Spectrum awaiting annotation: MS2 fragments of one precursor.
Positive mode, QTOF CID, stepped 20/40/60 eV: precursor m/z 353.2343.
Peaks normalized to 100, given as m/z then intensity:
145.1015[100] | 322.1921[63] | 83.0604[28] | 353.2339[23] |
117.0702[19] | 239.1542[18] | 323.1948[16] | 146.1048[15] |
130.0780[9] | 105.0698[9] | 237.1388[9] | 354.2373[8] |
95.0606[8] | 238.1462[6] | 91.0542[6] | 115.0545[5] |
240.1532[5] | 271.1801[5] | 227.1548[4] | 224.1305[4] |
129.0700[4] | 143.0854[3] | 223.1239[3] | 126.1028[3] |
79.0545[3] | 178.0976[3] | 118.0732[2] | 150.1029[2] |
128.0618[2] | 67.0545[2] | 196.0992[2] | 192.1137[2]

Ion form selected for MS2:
[M+H]+
What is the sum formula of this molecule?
C21H28N4O
SMILES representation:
c1cc(CNC2CCC(=O)N(C)C2c2nccn2C)cc2c1CCCC2
